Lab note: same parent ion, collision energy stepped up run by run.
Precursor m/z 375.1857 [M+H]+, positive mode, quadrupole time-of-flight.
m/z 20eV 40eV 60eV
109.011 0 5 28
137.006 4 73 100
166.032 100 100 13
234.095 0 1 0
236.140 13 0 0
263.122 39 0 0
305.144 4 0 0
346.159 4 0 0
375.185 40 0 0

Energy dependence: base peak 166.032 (C8H8NOS+) at low CE -> 137.006 (C7H5OS+) at high CE.
fragments: 263.122 C14H19N2OS+, 236.140 C12H18N3O2+, 166.032 C8H8NOS+, 137.006 C7H5OS+, 109.011 C6H5S+
formula: C19H26N4O2S
smiles: C(C)(C)c1nc(C2CCCCCN2C(=O)c2cc3c(s2)CCNC3)no1
